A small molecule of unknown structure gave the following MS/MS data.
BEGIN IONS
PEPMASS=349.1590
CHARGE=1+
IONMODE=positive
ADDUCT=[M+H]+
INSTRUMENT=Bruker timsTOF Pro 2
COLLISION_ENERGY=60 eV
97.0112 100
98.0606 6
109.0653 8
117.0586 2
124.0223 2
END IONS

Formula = C18H24N2O3S
Smiles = CCc1ccc(C2COCCN2CC(=O)N(C)Cc2cccs2)o1
